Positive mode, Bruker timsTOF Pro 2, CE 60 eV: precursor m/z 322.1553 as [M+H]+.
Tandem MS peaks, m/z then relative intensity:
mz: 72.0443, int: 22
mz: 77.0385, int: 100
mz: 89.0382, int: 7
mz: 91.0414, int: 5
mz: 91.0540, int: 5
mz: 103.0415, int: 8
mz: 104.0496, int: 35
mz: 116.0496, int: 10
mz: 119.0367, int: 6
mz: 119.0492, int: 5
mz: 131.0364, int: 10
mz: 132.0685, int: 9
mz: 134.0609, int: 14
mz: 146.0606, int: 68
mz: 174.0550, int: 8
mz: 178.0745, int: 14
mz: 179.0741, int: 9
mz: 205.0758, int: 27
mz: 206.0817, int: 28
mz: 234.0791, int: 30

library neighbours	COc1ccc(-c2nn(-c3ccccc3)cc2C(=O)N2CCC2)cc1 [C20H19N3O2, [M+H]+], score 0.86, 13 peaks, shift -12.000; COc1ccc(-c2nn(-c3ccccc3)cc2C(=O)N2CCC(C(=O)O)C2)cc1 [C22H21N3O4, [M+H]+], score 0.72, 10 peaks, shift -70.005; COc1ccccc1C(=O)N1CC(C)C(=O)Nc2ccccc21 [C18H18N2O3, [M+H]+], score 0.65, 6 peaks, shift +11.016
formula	C19H19N3O2
groups	amide; methoxy; benzene ring; pyrazole
smiles	c1cc(OC)ccc1-c1nn(-c2ccccc2)cc1C(=O)N(C)C
